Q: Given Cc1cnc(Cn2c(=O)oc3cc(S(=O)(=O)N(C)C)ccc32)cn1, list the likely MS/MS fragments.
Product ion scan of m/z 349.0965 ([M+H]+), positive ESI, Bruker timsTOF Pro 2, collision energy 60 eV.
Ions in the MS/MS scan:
TALL, 30-100%	80.0496,107.0606 [C6H7N2+],108.0675
MEDIUM, 5-30%	66.0339,120.0448 [C7H6NO+]
SHORT, 0-5%	169.0765,184.0858 [C11H10N3+],184.0905
CCS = 184.7
